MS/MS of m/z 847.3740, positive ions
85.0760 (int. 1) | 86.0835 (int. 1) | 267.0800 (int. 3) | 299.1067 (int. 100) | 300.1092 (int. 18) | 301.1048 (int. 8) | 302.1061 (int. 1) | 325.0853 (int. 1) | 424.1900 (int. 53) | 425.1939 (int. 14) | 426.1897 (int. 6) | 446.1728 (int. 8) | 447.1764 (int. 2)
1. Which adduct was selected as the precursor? [2M+H]+
2. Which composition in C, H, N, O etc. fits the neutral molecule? C20H29N3O5S
3. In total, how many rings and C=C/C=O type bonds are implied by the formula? 8
4. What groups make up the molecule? ester; methoxy; sulfonamide; urea; benzene ring; piperazine
5. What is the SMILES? COC(=O)c1ccc(C)c(S(=O)(=O)N2CCN(C(=O)NC3CCCCC3)CC2)c1
6. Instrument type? Bruker timsTOF Pro 2
7. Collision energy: 20/40/60 eV combined
8. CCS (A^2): 279.9
